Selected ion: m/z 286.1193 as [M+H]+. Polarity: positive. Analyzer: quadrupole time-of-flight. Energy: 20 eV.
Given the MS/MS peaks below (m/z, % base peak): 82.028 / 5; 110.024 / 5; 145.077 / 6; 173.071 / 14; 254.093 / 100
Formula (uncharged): C15H15N3O3
Precursor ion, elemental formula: C15H16N3O3+
Structure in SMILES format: COCCN(C(=O)c1cc(C)no1)c1ccc(C#N)cc1
